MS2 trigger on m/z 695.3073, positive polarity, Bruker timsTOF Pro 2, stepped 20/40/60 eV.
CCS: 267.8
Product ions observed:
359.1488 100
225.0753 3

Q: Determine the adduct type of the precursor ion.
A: [2M+Na]+
Q: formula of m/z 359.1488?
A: C19H20N4NaO2+
Q: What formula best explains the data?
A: C19H20N4O2
Q: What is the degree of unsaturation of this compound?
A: 12
Q: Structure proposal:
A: COc1ccc(C(C)N(C)C(=O)c2cnn(-c3ccccc3)n2)cc1
